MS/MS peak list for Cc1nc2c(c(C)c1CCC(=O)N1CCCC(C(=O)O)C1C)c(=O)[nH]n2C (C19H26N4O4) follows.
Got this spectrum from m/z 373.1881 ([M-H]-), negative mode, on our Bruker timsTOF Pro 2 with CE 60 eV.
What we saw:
mz: 314.1743, int: 14
mz: 215.0696, int: 5
mz: 189.0903, int: 14
mz: 188.0829, int: 37 C10H10N3O-
mz: 174.0671, int: 100 C9H8N3O-
mz: 173.0587, int: 11
mz: 161.0596, int: 6 C10H9O2-
mz: 118.0660, int: 14 C8H8N-
Collision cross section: 257.5
